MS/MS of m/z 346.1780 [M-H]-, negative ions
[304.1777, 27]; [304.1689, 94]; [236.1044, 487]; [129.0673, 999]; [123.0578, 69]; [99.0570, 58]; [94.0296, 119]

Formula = C18H25N3O4
Neutral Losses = C2H2O (ketene) to 304.1689
Smiles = CC(=O)N1CCOCC1C(=O)NCc1cccnc1OC1CCCC1
Instrument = Bruker timsTOF Pro 2
Collision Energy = 40 eV
Ccs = 189.7
